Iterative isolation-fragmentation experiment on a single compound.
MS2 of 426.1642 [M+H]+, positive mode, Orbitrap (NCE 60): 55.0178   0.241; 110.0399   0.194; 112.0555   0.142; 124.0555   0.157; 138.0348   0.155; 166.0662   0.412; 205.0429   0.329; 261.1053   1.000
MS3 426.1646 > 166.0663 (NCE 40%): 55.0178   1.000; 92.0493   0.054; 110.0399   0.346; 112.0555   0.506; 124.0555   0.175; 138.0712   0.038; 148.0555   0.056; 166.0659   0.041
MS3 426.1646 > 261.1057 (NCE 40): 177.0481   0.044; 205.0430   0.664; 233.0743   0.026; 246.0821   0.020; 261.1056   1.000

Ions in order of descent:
C23H25FN3O2S+ -(C14H16N2OS)-> C9H9FNO+
C23H25FN3O2S+ -(C9H8FNO)-> C14H17N2OS+
Question: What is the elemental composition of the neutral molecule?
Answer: C23H24FN3O2S
Question: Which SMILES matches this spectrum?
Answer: N#Cc1c(SCCC(=O)Nc2ccc(F)cc2)nc2c(c1CC)C(=O)CC(C)(C)C2
